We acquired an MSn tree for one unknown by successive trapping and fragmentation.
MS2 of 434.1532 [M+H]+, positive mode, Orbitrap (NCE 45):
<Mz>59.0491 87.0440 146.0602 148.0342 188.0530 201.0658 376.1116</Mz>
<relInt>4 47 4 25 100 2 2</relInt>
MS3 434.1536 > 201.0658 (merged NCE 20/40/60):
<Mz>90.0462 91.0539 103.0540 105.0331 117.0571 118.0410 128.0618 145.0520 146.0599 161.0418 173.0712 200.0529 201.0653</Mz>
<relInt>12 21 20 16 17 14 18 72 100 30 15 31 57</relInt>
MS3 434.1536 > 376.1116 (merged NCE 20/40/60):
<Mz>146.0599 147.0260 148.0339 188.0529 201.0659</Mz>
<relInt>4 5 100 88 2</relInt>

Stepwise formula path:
C24H24N3O3S+ -(C13H15NOS)-> C11H9N2O2+
C24H24N3O3S+ -(C3H6O)-> C21H18N3O2S+
1. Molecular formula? C24H23N3O3S
2. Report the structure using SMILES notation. Cc1ccc(-c2csc(Cn3nc(CC4OCCCO4)c4ccccc4c3=O)n2)cc1
3. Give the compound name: PHT-7.3
